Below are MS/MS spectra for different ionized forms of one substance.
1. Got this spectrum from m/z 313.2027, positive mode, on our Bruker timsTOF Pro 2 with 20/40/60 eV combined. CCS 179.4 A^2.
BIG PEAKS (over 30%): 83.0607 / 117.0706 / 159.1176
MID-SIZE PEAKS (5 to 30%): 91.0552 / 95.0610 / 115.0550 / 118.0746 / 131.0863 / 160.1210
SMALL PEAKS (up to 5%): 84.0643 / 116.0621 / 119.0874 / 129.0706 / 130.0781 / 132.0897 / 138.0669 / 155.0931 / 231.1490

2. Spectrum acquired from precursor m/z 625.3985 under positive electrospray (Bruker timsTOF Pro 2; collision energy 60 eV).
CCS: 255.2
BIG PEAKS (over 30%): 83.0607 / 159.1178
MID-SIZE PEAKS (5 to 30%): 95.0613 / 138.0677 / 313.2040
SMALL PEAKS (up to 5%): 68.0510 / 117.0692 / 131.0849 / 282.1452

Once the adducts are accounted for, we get 312.1954 from 313.2027 as [M+H]+, 312.1956 from 625.3985 as [2M+H]+.
Formula: C18H24N4O
Fragments: from the [2M+H]+ precursor, 313.2040 C18H25N4O+; 159.1178 C12H15+; 138.0677 C6H8N3O+; 95.0613 C5H7N2+; 83.0607 C4H7N2+
Smiles: CC(NC(=O)NCc1cnn(C)c1)c1ccc2c(c1)CCCC2
